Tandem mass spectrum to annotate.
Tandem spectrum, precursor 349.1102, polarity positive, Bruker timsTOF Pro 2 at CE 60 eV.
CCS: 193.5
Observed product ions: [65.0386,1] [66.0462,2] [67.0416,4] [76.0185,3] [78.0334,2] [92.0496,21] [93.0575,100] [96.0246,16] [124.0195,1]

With [M+H]+ as the ion type, we get M = 349.1102 - 1.0073 = 348.1029.
Considering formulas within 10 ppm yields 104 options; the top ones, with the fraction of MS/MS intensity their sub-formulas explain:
C12H13FN10S 0.0 ppm, 100%
C16H14F2N4O3 -1.4 ppm, 100%
C19H13FN4O2 +1.9 ppm, 100%
C9H11F3N10O2 +3.1 ppm, 100%
Explained-intensity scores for C19H13FN4O2 and C12H13FN10S are indistinguishable; the molecular formula is C19H13FN4O2 (+1.9 ppm, RDBE 15).
Assigned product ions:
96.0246 C5H3FN+, loss of C14H11N3O2
92.0496 C6H6N+, loss of C13H8FN3O2
76.0185 C5H2N+, loss of C14H12FN3O2
Explained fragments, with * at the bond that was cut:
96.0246 *c1cncc(F)c1
92.0496 *Cc1cccnc1
76.0185 *c1cccnc1
This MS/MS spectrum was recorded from c1(-c2cccc(OCc3cccnc3)c2)noc(-c2cncc(F)c2)n1, which has the formula C19H13FN4O2.
